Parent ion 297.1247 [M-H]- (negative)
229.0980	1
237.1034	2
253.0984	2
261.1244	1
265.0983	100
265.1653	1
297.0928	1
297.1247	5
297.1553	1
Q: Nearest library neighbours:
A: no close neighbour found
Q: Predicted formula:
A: C17H18N2O3
Q: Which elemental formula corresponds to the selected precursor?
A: C17H17N2O3-
Q: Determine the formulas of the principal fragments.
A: 265.0983 C16H13N2O2-
Q: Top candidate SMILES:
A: c1cc(C)c2[nH]c(C(=O)NC(COC)c3ccco3)cc2c1
Q: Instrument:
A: Orbitrap ID-X
Q: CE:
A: 15% (normalized)
